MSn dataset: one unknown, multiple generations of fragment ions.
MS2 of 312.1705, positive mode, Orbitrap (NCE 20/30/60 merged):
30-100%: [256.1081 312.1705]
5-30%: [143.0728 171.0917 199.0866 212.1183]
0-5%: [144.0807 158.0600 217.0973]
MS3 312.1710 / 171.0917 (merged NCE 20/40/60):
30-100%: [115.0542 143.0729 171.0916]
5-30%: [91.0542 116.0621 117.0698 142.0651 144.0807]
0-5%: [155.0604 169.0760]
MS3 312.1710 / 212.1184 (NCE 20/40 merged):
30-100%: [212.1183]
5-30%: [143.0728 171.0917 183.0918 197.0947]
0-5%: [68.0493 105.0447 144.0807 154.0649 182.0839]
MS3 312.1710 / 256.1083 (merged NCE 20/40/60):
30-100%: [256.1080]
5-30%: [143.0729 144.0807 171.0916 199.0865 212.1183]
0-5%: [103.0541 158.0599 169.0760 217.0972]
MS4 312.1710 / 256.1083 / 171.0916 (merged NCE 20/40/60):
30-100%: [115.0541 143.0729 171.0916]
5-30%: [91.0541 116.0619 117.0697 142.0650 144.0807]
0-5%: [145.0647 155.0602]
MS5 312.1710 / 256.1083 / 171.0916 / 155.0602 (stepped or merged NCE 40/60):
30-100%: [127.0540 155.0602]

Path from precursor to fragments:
C18H22N3O2+, minus C5H8O2 gives C13H14N3+
C18H22N3O2+, minus C4H8 gives C14H14N3O2+
Q: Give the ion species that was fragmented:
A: [M+H]+
Q: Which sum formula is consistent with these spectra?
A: C18H21N3O2
Q: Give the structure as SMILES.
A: Cn1c(=O)c2c(-c3ccccc3)n(C(C)(C)C)cc2n(C)c1=O
